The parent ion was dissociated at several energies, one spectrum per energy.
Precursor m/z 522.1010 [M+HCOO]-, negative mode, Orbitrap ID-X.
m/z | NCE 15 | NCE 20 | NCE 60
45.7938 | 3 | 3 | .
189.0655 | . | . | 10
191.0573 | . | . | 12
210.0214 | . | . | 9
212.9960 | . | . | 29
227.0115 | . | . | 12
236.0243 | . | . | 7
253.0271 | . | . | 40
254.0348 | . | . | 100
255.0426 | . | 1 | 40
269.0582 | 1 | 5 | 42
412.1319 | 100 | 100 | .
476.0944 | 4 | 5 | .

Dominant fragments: 412.1319 C21H22N3O4S-
Anyone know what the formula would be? C21H23N3O6S2
Structure, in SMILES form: COc1ccc(N2C(=O)C(C)CS2(=O)=O)cc1S(=O)(=O)NCCc1c[nH]c2ccccc12
